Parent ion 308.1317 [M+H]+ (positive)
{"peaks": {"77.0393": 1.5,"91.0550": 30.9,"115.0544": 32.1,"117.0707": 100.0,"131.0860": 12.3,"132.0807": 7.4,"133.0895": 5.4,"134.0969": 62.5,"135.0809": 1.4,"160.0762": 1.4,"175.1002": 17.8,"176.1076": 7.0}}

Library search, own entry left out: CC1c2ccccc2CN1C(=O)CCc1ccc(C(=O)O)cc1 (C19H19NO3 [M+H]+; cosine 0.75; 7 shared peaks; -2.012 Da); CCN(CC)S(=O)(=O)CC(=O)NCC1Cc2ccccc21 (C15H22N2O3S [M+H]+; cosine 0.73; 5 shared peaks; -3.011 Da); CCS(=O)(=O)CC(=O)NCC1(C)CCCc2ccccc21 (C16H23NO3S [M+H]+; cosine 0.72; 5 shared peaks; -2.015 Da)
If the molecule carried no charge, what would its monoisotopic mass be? 307.1242
Determine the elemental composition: C16H21NO3S
What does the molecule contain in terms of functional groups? amide; sulfone; benzene ring
Structure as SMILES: O=C(CS(=O)(=O)C1CCCC1)NC1CC1c1ccccc1
Which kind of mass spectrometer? Bruker timsTOF Pro 2
Collision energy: 20/40/60 eV combined
CCS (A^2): 176.3
